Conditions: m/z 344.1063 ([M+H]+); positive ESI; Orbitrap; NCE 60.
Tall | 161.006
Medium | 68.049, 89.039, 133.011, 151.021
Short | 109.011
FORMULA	C17H17N3O3S
SMILES	CCc1nnc(C2CC(O)CN2C(=O)c2csc3ccccc23)o1
